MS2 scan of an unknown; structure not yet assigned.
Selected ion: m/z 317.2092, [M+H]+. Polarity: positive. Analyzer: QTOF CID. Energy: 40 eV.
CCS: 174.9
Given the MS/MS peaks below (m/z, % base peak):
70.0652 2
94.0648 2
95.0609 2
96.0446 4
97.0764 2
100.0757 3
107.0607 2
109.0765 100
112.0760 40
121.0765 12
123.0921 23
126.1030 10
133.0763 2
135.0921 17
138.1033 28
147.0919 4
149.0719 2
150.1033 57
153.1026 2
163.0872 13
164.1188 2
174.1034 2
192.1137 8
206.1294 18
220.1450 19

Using [M+H]+, the arithmetic 317.2092 - 1.0073 gives 316.2019 Da for M.
Filtering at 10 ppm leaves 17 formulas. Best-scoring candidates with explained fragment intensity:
C13H25FN6O2 -1.2 ppm, 82%
C16H24N6O +2.4 ppm, 100%
C14H29N4O2P -2.8 ppm, 82%
C13H28N6OS -8.2 ppm, 82%
Given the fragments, C16H24N6O is the most plausible formula (+2.4 ppm; RDBE 8).
Major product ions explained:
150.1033 C8H12N3+, loss of C8H13N3O
138.1033 C7H12N3+, loss of C9H13N3O
123.0921 C7H11N2+, loss of C9H14N4O
112.0760 C6H10NO+, loss of C10H15N5
109.0765 C6H9N2+, loss of C10H16N4O
Assign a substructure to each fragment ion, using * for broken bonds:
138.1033 *NCC(*)c1cnn(C)c1C
123.0921 *CC(*)c1cnn(C)c1C
109.0765 *C(*)c1cnn(C)c1C
ID: Cc1c(C2CNCC2C(=O)N(C)CCn2cccn2)cnn1C  FORMULA: C16H24N6O
Stereochemistry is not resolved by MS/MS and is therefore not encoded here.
